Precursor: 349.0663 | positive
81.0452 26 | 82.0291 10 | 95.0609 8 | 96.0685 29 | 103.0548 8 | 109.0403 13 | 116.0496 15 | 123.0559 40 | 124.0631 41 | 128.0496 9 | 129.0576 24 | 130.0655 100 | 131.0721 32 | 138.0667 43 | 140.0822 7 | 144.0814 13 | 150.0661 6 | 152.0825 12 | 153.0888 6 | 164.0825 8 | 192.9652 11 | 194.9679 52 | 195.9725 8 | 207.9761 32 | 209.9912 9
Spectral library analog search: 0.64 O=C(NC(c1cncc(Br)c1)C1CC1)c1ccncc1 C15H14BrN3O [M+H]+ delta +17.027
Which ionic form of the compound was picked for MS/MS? [M+H]+
So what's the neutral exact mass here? 348.0586
Provide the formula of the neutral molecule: C15H17BrN4O
Fragmentation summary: 194.9679 C8H6BrN+, 138.0667 C6H8N3O+, 130.0655 C9H8N+
Which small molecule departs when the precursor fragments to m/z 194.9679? C7H12N3O
Annotated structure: COc1nc(C)cc(N2CCCC2c2cncc(Br)c2)n1
MS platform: Bruker timsTOF Pro 2
Which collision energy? 60 eV
Collision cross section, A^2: 171.9
